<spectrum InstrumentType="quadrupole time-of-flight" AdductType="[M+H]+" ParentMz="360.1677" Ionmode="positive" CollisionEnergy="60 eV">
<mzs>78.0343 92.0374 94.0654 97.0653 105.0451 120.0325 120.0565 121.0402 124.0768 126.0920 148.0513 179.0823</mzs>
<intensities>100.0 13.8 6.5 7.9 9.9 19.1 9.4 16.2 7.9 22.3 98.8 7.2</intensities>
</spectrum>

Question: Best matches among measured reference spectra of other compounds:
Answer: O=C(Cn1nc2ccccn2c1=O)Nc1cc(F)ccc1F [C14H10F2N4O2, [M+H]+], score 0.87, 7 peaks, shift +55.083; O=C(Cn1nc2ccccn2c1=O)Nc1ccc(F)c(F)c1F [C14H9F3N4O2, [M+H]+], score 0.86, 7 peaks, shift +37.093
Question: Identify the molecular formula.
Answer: C17H21N5O4
Question: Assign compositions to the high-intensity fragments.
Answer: 179.0823 C9H11N2O2+, 148.0513 C7H6N3O+, 126.0920 C7H12NO+, 124.0768 C7H10NO+, 120.0565 C6H6N3+, 105.0451 C6H5N2+, 97.0653 C6H9O+, 78.0343 C5H4N+
Question: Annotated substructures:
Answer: amide; pyridine; pyrrolidine
Question: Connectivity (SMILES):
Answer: n1c2ccccn2c(=O)n1CC(=O)N1CC2COCCC2(C(=O)NC)C1
